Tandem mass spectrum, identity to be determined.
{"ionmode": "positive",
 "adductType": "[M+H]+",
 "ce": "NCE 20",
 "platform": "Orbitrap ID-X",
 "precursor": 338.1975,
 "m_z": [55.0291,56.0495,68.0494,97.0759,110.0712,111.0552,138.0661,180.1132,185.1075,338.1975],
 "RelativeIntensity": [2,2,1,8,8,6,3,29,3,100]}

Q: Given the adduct [M+H]+, what is the neutral mass? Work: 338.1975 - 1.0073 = 337.1902 Da.
Candidate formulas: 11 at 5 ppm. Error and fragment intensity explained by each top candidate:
C19H23N5O -0.1 ppm, 100%
C11H25ClFN9 -1.0 ppm, 38%
C11H27N7O3S +1.8 ppm, 44%
C16H24FN5O2 -3.5 ppm, 100%
C14H23F4N5 +3.8 ppm, 34%
Equal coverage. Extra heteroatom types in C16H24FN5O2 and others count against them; C19H23N5O stands (-0.1 ppm, RDBE 11).
Sub-formulas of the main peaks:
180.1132 C9H14N3O+, loss of C10H10N2
111.0552 C5H7N2O+, loss of C14H17N3
110.0712 C5H8N3+, loss of C14H16N2O
97.0759 C5H9N2+, loss of C14H15N3O
Fragment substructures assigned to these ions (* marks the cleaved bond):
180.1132 *C1CN(Cc2nc(C(C)C)no2)C1
111.0552 *c1nc(C(C)C)no1
Output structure c12ccccc1n(C1CN(Cc3nc(C(C)C)no3)C1)c(C1CC1)n2, formula C19H23N5O.
